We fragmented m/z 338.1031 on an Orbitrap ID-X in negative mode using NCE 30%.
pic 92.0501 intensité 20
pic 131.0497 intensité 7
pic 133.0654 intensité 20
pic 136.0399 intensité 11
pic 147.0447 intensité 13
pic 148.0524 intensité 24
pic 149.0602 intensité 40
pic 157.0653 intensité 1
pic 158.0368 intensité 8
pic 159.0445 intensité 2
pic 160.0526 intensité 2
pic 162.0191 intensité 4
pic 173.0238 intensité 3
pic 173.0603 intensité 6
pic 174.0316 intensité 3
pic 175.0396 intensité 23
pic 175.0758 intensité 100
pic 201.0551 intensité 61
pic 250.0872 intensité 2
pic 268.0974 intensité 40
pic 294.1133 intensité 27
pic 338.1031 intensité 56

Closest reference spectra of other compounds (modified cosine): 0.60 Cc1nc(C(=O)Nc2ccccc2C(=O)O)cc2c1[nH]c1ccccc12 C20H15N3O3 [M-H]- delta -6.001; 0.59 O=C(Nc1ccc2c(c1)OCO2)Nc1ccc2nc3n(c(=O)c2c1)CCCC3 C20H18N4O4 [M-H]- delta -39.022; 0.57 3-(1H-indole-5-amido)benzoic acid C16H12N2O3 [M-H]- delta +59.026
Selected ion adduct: [M-H]-
Candidate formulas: C11H18F5NO5 (-0.4 ppm), C19H17NO5 (-0.9 ppm), C10H16F3N7OS (+4.3 ppm); 34 CHNOPSFCl formulas within 5 ppm
Identify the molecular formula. C19H17NO5
Precursor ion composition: C19H16NO5-
What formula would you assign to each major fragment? 201.0551 C12H9O3-, 175.0758 C11H11O2-, 149.0602 C9H9O2-
Identify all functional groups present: carboxylic acid, amide, benzene ring
Putative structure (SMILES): O=C(O)c1ccc(NC(=O)C2CC2c2ccc3c(c2)OCCO3)cc1
